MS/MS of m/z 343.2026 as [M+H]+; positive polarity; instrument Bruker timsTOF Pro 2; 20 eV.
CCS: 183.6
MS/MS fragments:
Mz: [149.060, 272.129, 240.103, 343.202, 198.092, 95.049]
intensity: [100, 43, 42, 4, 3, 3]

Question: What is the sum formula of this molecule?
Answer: C20H26N2O3
Question: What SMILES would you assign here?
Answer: COCc1ccccc1C(=O)NCC(c1ccc(C)o1)N1CCCC1
